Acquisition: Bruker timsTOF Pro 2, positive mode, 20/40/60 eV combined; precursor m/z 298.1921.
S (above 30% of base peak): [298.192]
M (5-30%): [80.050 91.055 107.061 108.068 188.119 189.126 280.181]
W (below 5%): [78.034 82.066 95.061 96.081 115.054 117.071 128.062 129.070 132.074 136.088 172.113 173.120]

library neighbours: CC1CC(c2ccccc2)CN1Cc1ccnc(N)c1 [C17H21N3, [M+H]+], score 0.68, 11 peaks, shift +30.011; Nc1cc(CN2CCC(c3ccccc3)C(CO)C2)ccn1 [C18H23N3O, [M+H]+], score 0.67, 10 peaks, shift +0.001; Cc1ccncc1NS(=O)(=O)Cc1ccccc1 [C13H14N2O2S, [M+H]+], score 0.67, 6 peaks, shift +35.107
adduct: [M+H]+
formula: C18H23N3O
fragments: 108.068 C6H8N2+, 91.055 C7H7+, 80.050 C5H6N+
rdbe: 9
smiles: Nc1cc(CN2CCCC(CO)(c3ccccc3)C2)ccn1
